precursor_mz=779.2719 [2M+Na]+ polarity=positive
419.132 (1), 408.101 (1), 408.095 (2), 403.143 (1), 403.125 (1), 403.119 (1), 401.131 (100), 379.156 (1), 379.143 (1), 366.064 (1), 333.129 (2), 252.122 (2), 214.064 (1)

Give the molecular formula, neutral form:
C22H22N2O2S
Instrument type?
Bruker timsTOF Pro 2
Which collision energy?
20/40/60 eV combined
Collision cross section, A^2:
269.1
